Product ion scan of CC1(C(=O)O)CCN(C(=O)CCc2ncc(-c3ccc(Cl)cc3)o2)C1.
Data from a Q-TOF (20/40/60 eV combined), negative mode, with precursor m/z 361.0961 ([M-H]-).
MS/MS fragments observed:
111.0010, 5 (C6H4Cl-)
128.0720, 46 (C6H10NO2-)
188.0268, 5 (C11H7ClN-)
206.0373, 12 (C11H9ClNO-)
249.0433, 16 (C12H10ClN2O2-)
317.1057, 15 (C17H18ClN2O2-)
361.0957, 100 (C18H18ClN2O4-)
Ion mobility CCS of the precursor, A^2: 183.4
